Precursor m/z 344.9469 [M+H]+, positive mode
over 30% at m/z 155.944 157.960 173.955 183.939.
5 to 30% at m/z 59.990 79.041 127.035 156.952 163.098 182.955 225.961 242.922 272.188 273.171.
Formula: C10H9BrN4OS2
Precursor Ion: C10H10BrN4OS2+
Instrument: Orbitrap ID-X
Collision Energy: 60% (normalized)
